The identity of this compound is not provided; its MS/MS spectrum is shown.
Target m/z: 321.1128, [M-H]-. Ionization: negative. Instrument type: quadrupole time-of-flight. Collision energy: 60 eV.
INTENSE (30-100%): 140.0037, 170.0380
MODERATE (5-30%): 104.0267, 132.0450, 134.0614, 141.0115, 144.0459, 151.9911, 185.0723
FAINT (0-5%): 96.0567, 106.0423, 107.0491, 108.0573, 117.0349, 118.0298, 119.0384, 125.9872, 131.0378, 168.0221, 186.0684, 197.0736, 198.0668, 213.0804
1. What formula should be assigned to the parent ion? C15H18ClN4O2-
2. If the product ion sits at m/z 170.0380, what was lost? C7H9N3O
3. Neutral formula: C15H19ClN4O2
4. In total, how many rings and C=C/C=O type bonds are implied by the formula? 8
5. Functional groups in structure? phenol; tertiary amine; benzene ring; aryl chloride
6. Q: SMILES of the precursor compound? N(C)(Cc1cc(O)ccc1Cl)Cc1nnc2n1CCOCC2
